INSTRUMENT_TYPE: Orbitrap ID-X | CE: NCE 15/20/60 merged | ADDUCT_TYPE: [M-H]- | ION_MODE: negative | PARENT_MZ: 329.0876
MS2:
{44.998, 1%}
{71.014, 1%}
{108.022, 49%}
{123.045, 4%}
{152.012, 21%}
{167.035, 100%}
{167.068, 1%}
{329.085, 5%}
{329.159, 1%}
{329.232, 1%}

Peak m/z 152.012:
C7H4O4-
Formula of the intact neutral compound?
C14H18O9
Unsaturation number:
6
Identify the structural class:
Hydrolyzable tannins
npclassifier:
Shikimates and Phenylpropanoids / Phenolic acids (C6-C1)
Propose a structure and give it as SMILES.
COc1cc(C(=O)O)ccc1OC1OC(CO)C(O)C(O)C1O
What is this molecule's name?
VANILLIC ACID 4-BETA-D-GLUCOSIDE
Known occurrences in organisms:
Picea glauca, Picea abies and others
